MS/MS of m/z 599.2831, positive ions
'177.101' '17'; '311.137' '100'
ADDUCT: [2M+Na]+
FORMULA: C16H20N2O3
SMILES: O=C(NC1CC1)C1CCCN1C(=O)Cc1ccccc1O
INSTRUMENT: Bruker timsTOF Pro 2
COLLISION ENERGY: 20/40/60 eV combined
CCS: 233.3
